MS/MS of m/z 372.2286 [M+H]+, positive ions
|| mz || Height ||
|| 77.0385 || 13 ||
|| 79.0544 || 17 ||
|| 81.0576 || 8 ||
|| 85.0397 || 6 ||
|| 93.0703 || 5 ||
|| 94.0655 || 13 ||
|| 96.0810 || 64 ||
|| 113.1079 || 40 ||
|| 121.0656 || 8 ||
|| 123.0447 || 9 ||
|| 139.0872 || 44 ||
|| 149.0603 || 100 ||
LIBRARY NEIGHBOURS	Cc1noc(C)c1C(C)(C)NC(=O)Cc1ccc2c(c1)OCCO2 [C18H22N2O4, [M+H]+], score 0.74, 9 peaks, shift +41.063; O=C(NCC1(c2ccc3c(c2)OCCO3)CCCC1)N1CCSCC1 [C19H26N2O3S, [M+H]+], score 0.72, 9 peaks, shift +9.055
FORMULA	C21H29N3O3
FRAGMENTS	149.0603 C9H9O2+; 139.0872 C7H11N2O+; 96.0810 C6H10N+
DIAGNOSTIC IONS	77.0385 = phenyl
SMILES	O=C(NCC1(c2ccc3c(c2)OCCO3)CCCC1)N1CC2CCC1CN2
INSTRUMENT	Bruker timsTOF Pro 2
COLLISION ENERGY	60 eV
CCS	186.8
